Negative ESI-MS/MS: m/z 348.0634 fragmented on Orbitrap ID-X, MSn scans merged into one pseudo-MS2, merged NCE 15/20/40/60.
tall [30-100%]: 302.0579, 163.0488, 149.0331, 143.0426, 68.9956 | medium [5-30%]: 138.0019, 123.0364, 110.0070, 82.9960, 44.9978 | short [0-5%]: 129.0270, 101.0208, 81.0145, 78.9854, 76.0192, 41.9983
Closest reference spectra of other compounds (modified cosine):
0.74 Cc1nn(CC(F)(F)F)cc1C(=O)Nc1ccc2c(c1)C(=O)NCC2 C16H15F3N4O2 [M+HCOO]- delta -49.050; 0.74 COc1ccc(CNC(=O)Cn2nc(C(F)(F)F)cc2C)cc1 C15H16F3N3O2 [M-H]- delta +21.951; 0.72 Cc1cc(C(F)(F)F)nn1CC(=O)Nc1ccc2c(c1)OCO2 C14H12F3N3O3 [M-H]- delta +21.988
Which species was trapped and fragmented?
[M+HCOO]-
Neutral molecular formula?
C12H12F3N3OS
Which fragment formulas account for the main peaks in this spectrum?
302.0579 C12H11F3N3OS-, 163.0488 C6H6F3N2-, 143.0426 C6H5F2N2-
Functional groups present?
amide, thiophene, pyrazole, trifluoromethyl
Structure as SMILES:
Cc1cc(C(F)(F)F)nn1CC(=O)NCc1cccs1
Name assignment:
2-[5-methyl-3-(trifluoromethyl)-1H-pyrazol-1-yl]-N-(2-thienylmethyl)acetamide
